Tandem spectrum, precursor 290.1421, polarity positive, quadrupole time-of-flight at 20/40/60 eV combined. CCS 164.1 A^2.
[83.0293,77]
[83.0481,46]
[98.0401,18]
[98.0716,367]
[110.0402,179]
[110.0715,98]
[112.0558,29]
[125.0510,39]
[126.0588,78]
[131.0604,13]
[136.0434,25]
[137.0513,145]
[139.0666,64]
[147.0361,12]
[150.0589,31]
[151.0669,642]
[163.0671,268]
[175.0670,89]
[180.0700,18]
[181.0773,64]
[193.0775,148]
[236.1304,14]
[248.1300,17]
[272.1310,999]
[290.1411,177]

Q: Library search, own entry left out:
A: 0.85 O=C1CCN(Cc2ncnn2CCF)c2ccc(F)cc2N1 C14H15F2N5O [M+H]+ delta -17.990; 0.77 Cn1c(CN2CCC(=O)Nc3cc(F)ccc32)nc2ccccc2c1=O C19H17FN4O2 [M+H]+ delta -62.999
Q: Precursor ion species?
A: [M+H]+
Q: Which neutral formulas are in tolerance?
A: C14H16FN5O (+3.2 ppm), C15H25Cl2N (-5.5 ppm), C17H15N5 (+7.2 ppm), C9H19N7O2S (+9.4 ppm); 20 CHNOPSFCl formulas within 10 ppm
Q: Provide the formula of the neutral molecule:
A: C14H16FN5O
Q: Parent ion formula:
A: C14H17FN5O+
Q: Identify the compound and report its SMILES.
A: C(C)c1nc(CN2CCC(=O)Nc3cc(F)ccc32)n[nH]1
Q: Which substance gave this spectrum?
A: 5-[(5-ethyl-1H-1,2,4-triazol-3-yl)methyl]-8-fluoro-2,3,4,5-tetrahydro-1H-1,5-benzodiazepin-2-one
